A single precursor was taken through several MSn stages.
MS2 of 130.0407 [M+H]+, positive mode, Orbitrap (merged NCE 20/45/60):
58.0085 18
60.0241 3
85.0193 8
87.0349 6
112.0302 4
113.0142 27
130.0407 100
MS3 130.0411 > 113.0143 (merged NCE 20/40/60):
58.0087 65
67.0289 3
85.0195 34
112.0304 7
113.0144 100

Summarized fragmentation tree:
C4H5FN3O+ -(H3N)-> C4H2FN2O+
1. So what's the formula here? C4H4FN3O
2. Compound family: Diazines / Pyrimidines and pyrimidine derivatives
3. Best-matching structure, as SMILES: Nc1[nH]c(=O)ncc1F
4. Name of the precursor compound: 5-Fluorocytosine
